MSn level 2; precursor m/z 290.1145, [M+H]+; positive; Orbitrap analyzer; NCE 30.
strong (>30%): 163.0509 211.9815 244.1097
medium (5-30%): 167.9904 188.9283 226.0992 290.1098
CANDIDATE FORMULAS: C10H22F2NO2PS (-1.6 ppm), C14H21ClFNS (+1.7 ppm), C14H15N3O4 (+3.3 ppm); 16 CHNOPSFCl formulas within 5 ppm
FORMULA: C14H15N3O4
FRAGMENTS: 244.1097 C13H14N3O2+, 226.0992 C13H12N3O+
NEUTRAL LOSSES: CH2O2 (formic acid (or H2O + CO)) to 244.1097
RDBE: 9
SMILES: O=C(NC1(C(=O)O)CCOCC1)c1cn2ccccc2n1
